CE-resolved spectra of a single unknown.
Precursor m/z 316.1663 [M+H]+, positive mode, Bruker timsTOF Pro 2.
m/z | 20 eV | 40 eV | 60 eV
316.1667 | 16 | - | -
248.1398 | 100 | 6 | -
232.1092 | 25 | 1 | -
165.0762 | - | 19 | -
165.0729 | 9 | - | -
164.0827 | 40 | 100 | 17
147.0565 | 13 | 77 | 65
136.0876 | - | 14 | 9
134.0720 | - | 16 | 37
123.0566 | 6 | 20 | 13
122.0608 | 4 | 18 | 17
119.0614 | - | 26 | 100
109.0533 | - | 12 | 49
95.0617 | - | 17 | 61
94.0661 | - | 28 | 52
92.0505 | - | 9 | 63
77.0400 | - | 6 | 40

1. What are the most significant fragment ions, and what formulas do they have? 248.1398 C13H18N3O2+; 232.1092 C12H14N3O2+; 164.0827 C8H10N3O+; 147.0565 C8H7N2O+; 123.0566 C6H7N2O+; 122.0608 C7H8NO+; 109.0533 C6H7NO+; 95.0617 C5H7N2+
2. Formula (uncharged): C17H21N3O3
3. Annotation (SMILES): CCCCC(=O)Nc1ccc(OCc2noc(C3CC3)n2)cc1
